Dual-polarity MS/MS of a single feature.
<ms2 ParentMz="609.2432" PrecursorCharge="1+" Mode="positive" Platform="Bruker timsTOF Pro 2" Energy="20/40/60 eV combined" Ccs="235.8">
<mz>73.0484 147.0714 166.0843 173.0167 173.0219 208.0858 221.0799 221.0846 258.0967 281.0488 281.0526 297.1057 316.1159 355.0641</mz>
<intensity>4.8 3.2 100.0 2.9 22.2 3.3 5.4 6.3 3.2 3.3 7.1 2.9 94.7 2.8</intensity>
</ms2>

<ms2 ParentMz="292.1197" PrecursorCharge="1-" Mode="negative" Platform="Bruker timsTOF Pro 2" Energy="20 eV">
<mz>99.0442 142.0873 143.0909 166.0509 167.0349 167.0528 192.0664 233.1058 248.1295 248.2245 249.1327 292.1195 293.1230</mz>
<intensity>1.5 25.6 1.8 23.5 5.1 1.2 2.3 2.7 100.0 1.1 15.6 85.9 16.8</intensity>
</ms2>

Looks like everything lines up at 293.1270 from 609.2432 as [2M+Na]+, 293.1270 from 292.1197 as [M-H]- neutral.
Top-ranked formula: C15H19NO5. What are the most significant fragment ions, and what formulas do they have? from the [2M+Na]+ precursor, 316.1159 C15H19NNaO5+, 221.0846 C15H11NO+, 173.0219 C8H6NaO3+, 166.0843 C7H13NNaO2+. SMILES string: COc1ccc(C(=O)N2CC(C(=O)O)CCC2C)c(O)c1.
